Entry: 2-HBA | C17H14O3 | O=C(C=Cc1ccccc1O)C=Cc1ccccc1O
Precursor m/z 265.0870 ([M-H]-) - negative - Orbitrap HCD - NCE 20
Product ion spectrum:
large [above 30% of base peak]: 119.0500 [C8H7O-]
medium [5-30%]: 145.0294 [C9H5O2-] / 159.0452
small [below 5%]: 93.0342 [C6H5O-] / 117.0345 [C8H5O-] / 265.0871 [C17H13O3-]
